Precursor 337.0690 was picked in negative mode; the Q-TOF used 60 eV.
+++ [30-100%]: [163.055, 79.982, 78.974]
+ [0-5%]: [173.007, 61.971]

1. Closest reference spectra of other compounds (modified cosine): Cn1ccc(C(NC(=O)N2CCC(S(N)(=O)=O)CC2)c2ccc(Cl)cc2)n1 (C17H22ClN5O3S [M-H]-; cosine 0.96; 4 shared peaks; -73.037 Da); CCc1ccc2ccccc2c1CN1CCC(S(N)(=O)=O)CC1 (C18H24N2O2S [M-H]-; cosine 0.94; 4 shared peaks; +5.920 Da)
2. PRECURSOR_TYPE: [M-H]-
3. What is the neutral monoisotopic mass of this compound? 338.0759
4. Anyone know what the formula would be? C15H18N2O3S2
5. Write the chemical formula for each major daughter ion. 163.055 C5H11N2O2S-; 79.982 H2NO2S-; 78.974 HNO2S-; 61.971 NOS-
6. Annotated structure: NS(=O)(=O)C1CCCN(C(=O)Cc2csc3ccccc23)C1
